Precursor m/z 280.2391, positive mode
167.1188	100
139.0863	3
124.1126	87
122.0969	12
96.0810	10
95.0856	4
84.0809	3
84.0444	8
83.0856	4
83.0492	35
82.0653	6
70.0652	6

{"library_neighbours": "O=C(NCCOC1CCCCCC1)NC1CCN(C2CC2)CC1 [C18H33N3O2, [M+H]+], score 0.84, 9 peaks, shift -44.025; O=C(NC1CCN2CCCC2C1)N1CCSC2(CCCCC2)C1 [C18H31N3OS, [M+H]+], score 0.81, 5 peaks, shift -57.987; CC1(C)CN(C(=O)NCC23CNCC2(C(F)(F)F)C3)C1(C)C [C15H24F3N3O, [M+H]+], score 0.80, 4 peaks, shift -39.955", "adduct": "[M+H]+", "neutral_mass": "279.2311", "candidate_formulas": "C13H30FN3O2 (-1.4 ppm), C16H29N3O (+2.7 ppm), C9H26FN9 (+8.2 ppm)", "formula": "C16H29N3O", "fragments": "167.1188 C9H15N2O+; 124.1126 C8H14N+; 122.0969 C8H12N+; 96.0810 C6H10N+; 83.0492 C5H7O+", "rdbe": "4", "smiles": "CC1(C)CN(C(=O)NC2CCN(C3CC3)CC2)C1(C)C", "instrument": "Bruker timsTOF Pro 2", "collision_energy": "40 eV", "ccs": "170.0"}
